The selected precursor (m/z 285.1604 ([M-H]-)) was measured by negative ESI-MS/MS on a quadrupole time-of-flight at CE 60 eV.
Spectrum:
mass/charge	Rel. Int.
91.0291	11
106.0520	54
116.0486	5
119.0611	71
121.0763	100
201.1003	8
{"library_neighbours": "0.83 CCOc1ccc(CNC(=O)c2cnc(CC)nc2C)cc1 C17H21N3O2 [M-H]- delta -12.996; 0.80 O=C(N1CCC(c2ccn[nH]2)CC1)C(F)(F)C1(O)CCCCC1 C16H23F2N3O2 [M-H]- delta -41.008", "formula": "C17H22N2O2", "fragments": "201.1003 C12H13N2O-; 121.0763 C7H9N2-; 119.0611 C7H7N2-; 116.0486 C8H6N-", "name": "2-methyl-N-[3-(N-methyl-2-methylcyclopropaneamido)phenyl]cyclopropane-1-carboxamide", "smiles": "CC1CC1C(=O)Nc1cccc(N(C)C(=O)C2CC2C)c1"}
